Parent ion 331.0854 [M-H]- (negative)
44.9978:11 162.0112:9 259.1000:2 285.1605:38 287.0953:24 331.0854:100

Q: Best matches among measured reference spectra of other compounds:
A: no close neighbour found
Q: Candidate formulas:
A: C16H17N2O4P (+0.2 ppm), C17H17ClN2O3 (-0.3 ppm), C13H18FN2O5P (-3.2 ppm), C10H14ClFN8O2 (+4.4 ppm); 36 CHNOPSFCl formulas within 5 ppm
Q: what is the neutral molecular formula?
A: C17H17ClN2O3
Q: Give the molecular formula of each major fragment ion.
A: 287.0953 C16H16ClN2O-; 162.0112 C9H5ClN-; 44.9978 CHO2-
Q: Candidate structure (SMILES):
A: CC1(C(=O)O)CCCN(C(=O)c2ccc(Cl)c3cccnc23)C1
Q: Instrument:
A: Orbitrap ID-X
Q: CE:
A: NCE 20%
